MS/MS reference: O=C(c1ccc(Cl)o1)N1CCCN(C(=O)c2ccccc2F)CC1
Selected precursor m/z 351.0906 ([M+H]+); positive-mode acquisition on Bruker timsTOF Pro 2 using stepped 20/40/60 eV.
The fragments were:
> 30 %:
123.024
5–30 %:
95.029; 249.104; 351.091
≤ 5 %:
128.974; 75.023
Ion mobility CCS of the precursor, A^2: 170.8
